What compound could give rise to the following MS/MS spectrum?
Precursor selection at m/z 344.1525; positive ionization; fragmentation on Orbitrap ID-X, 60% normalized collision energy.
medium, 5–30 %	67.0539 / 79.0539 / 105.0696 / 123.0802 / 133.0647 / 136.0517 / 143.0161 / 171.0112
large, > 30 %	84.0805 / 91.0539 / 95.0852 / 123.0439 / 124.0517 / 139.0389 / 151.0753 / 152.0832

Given [M+H]+, one obtains M = 344.1525 - 1.0073 = 343.1452 Da.
Accurate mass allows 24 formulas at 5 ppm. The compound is C16H25NO5S (-0.4 ppm, 5 rings plus double bonds).
Assign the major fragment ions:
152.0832 C9H12O2+, loss of C7H14NO3S
151.0753 C9H11O2+, loss of C7H15NO3S
105.0696 C8H9+, loss of C8H17NO5S
84.0805 C5H10N+, loss of C11H16O5S
67.0539 C5H7+, loss of C11H19NO5S
Pretty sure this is C1(CNS(=O)(=O)c2cc(OCC)c(C)cc2OCC)CCCO1 - formula checks out as C16H25NO5S.
